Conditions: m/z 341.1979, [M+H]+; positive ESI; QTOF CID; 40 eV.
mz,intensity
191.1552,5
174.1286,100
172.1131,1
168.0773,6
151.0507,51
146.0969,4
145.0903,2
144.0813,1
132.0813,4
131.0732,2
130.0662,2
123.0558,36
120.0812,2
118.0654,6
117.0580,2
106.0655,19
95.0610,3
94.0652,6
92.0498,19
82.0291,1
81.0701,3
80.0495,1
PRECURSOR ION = C19H25N4O2+
FORMULA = C19H24N4O2
SMILES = Cc1nc(C(=O)NC(c2cccnc2)C2CCCCC2)c(=O)[nH]c1C
